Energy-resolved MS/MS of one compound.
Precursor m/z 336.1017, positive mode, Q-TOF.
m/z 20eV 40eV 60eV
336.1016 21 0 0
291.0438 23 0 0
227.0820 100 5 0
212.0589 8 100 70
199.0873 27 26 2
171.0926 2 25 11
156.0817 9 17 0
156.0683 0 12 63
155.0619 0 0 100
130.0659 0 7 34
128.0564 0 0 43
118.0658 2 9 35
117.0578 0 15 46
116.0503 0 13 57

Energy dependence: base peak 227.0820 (C13H11N2O2+) at low CE -> 155.0619 (C10H7N2+) at high CE.
1. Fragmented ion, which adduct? [M+H]+
2. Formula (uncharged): C15H17N3O4S
3. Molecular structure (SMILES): CCNS(=O)(=O)c1ccc2c(c1)N(C(=O)c1cc(C)on1)CC2
4. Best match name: N-ethyl-1-(5-methyl-1,2-oxazole-3-carbonyl)-2,3-dihydro-1H-indole-6-sulfonamide
